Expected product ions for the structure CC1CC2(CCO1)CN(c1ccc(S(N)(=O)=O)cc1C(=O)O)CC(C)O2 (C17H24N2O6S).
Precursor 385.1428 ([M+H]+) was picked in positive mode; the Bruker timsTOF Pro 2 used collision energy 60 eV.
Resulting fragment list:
77.039 = 53 C6H5+; 91.055 = 33 C7H7+; 93.072 = 17 C7H9+; 111.081 = 36 C7H11O+; 130.065 = 72 C9H8N+
131.073 = 56 C9H9N+; 144.045 = 27 C9H6NO+; 157.088 = 17 C11H11N+; 158.060 = 31 C10H8NO+; 159.068 = 100 C10H9NO+
170.060 = 20 C11H8NO+; 184.076 = 27 C12H10NO+; 198.092 = 25 C13H12NO+; 211.018 = 45; 239.048 = 28 C10H11N2O3S+
263.049 = 20 C12H11N2O3S+
CCS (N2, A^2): 192.9
